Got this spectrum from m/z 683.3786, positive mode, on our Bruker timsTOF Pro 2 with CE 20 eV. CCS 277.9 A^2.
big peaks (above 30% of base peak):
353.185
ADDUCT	[2M+Na]+
FORMULA	C19H26N2O3
PRECURSOR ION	C38H52N4NaO6+
FRAGMENTS	353.185 C19H26N2NaO3+
